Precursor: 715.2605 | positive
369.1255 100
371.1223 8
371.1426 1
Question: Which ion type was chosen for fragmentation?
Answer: [2M+Na]+
Question: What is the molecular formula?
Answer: C18H22N2O3S
Question: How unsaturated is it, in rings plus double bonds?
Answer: 9
Question: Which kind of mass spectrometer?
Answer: Bruker timsTOF Pro 2
Question: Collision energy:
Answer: 20 eV
Question: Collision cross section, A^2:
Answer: 251.6
